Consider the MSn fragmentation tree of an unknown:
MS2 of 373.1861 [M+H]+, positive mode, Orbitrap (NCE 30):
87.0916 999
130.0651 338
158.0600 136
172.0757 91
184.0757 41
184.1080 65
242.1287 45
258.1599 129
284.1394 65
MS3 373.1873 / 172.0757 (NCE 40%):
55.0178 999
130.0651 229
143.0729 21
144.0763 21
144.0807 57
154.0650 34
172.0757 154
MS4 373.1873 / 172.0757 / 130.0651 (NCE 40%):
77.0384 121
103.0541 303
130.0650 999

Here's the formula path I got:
C19H25N4O4+, minus C8H15N3O3 gives C11H10NO+, minus C2H2O gives C9H8N+
Which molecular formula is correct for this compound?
C19H24N4O4
Putative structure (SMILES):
O=C(O)CCNC(=O)N1CCN(C(=O)CCc2c[nH]c3ccccc23)CC1
Chemical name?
N-({4-[3-(1H-indol-3-yl)propanoyl]piperazin-1-yl}carbonyl)-beta-alanine
